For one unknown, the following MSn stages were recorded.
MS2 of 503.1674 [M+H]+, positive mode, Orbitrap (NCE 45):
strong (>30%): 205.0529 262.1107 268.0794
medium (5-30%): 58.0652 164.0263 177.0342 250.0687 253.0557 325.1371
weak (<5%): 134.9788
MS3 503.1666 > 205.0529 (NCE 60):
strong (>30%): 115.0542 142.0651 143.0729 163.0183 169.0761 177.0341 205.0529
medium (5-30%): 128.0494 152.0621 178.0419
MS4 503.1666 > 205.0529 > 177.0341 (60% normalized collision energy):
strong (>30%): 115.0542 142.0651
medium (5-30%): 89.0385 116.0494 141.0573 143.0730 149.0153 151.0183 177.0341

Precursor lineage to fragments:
C28H28ClN4OS+ -(C17H18N2OS)-> C11H10ClN2+ -(CH2N)-> C10H8ClN+
{"formula": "C28H27ClN4OS", "smiles": "Cc1ccc(NCCN(C)CCNc2ccnc3cc(Cl)ccc23)c2c(=O)c3ccccc3sc12"}
